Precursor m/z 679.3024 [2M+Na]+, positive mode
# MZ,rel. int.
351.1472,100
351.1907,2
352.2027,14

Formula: C14H24N4O3S
Name: N-(1-cyclohexylethyl)-N-methyl-2-(4-sulfamoyl-1H-pyrazol-1-yl)acetamide
Smiles: CC(C1CCCCC1)N(C)C(=O)Cn1cc(S(N)(=O)=O)cn1
Instrument: Bruker timsTOF Pro 2
Collision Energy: 20/40/60 eV combined
Ccs: 247.9
